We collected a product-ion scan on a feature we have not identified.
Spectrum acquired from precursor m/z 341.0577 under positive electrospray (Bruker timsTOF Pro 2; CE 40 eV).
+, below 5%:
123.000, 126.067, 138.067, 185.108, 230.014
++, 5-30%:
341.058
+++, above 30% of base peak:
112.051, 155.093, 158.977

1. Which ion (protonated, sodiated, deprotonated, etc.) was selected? [M+H]+
2. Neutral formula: C14H14Cl2N4O2
3. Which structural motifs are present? amide, benzene ring, aryl chloride
4. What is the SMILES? Cn1nc2n(c1=O)CCN(C(=O)Cc1ccc(Cl)c(Cl)c1)C2
